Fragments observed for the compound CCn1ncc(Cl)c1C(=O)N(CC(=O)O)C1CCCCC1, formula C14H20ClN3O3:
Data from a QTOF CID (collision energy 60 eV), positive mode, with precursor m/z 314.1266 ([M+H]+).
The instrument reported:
72.9850 7
75.9957 2
103.0060 8 C3H4ClN2+
128.9855 100 C4H2ClN2O+
Ion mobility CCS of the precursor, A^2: 244.4
